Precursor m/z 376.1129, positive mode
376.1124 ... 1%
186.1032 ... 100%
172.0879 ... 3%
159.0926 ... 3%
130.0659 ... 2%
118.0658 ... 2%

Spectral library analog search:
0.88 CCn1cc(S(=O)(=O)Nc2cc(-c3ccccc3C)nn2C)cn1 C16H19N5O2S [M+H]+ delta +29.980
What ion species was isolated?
[M+H]+
Monoisotopic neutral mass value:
375.1053
Formulas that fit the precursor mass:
C13H21F3NO6P (-0.6 ppm), C18H18FN3O3S (+0.9 ppm), C16H22ClNO7 (-7.6 ppm); 119 CHNOPSFCl formulas within 10 ppm
Neutral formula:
C18H18FN3O3S
Can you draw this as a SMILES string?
O=S(=O)(Nc1cc(-c2ccccc2C)nn1C)c1ccc(OC)c(F)c1
MS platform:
Bruker timsTOF Pro 2
Energy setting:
40 eV
CCS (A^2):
188.0
